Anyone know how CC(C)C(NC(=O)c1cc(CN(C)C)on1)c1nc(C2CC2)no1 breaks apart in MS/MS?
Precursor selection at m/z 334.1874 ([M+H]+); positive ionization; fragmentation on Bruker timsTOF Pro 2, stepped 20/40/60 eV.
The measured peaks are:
strong (>30%): 127.087 334.188
medium (5-30%): 87.068 109.040 180.114 208.108 224.140
weak (<5%): 83.061 98.061 165.103 169.134
Collision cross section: 182.1
